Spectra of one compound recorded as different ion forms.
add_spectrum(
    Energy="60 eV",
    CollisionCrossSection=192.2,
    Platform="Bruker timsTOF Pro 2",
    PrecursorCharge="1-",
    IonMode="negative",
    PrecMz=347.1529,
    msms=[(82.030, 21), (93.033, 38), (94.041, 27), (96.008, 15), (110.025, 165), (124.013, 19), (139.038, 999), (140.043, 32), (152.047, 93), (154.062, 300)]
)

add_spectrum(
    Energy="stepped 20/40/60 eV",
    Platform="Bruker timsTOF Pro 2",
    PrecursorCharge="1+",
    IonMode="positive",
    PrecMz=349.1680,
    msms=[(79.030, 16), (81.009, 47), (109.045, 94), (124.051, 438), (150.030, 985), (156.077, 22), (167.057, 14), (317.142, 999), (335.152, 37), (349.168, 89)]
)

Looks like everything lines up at 348.1602 from 347.1529 as [M-H]-; 348.1607 from 349.1680 as [M+H]+ neutral.
Question: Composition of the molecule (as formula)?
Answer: C17H21FN4O3
Question: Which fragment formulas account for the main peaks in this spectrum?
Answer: from the [M+H]+ precursor, 335.152 C16H20FN4O3+; 317.142 C16H18FN4O2+; 124.051 C5H6N3O+; 109.045 C7H6F+
Question: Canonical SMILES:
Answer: C(=O)(NCC(C)(C)c1ccccc1F)Nc1cc(C(=O)OC)nn1C
